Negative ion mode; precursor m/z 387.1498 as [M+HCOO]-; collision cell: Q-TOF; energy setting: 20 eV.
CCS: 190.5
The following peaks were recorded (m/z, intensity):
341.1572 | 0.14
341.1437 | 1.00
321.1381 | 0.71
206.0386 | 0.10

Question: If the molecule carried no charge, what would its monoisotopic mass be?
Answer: 342.1510
Question: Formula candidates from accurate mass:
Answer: C17H24ClFN2O2 (+1.6 ppm), C17H26O5S (+4.4 ppm), C14H30O5S2 (-5.5 ppm), C9H21F2N8O2P (+6.7 ppm), C10H20F6N4O2 (+7.5 ppm); 51 CHNOPSFCl formulas within 10 ppm
Question: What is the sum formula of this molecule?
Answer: C17H24ClFN2O2
Question: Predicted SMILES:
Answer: CC(C)C(NC(=O)N1CCCC(CO)C1)c1ccc(Cl)cc1F
Question: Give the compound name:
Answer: N-[1-(4-chloro-2-fluorophenyl)-2-methylpropyl]-3-(hydroxymethyl)piperidine-1-carboxamide
